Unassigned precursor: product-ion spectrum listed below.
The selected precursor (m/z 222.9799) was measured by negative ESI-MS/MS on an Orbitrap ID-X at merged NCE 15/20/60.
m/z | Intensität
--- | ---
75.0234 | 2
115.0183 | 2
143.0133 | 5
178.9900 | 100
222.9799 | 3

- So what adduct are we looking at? [M-H]-
- From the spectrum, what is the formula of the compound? C10H5ClO4
- Resolved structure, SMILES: O=C(O)c1cc(=O)c2ccc(Cl)cc2o1
- Name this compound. 7-chloro-4-oxo-4H-chromene-2-carboxylic acid
